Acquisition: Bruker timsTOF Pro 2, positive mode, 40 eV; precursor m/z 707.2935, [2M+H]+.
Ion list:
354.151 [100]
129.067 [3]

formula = C21H20FNO3
smiles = O=C(O)c1ccc(C(=O)N2CC(c3ccccc3)C3CCCC32)c(F)c1
name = 3-fluoro-4-{3-phenyl-octahydrocyclopenta[b]pyrrole-1-carbonyl}benzoic acid
